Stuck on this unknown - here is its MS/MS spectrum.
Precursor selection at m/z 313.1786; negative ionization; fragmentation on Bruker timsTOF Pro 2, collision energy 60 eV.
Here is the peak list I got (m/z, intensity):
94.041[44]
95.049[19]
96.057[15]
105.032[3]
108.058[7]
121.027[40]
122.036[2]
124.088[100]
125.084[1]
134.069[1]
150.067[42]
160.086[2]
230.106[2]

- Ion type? [M-H]-
- Neutral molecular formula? C16H22N6O
- Notes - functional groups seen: amide, aniline nitrogen, piperidine, pyrazole
- Tentative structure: C(=O)(Nc1cc(CCC)[nH]n1)C1CCN(c2cnccn2)CC1
